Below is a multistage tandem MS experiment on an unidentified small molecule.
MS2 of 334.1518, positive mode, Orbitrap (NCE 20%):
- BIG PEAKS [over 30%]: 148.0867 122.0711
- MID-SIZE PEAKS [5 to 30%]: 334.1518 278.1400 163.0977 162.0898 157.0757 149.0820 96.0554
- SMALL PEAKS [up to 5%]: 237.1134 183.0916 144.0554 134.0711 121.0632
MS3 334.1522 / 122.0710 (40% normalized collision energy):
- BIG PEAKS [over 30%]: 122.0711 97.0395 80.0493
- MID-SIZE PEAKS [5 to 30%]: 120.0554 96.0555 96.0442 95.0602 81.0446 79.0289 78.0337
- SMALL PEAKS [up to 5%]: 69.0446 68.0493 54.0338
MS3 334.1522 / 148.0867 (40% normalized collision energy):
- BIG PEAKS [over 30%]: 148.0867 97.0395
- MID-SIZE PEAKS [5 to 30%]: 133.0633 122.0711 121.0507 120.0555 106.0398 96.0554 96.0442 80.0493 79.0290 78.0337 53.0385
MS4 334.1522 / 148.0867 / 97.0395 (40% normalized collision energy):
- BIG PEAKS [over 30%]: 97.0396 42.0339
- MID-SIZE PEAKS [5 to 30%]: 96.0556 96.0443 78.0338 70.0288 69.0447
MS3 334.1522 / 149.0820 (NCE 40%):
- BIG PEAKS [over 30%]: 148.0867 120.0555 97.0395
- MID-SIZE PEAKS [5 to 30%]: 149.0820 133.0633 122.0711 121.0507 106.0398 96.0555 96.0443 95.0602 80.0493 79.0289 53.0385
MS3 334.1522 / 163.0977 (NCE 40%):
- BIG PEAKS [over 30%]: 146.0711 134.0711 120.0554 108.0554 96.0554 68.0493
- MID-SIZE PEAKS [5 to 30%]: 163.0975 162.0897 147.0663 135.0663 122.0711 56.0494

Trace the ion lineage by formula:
C16H16N9+, minus C10H8N6 gives C6H8N3+
C16H16N9+, minus C8H6N6 gives C8H10N3+
C16H16N9+, minus C9H7N5 gives C7H9N4+
C16H16N9+, minus C8H5N5 gives C8H11N4+
1. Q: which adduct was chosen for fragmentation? [M+H]+
2. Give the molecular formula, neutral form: C16H15N9
3. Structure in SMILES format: c1cnc(N2CCN(c3nn4nnnc4c4ccccc34)CC2)nc1
4. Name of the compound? 2-(4-{[1,2,3,4]TETRAZOLO[5,1-A]PHTHALAZIN-6-YL}PIPERAZIN-1-YL)PYRIMIDINE
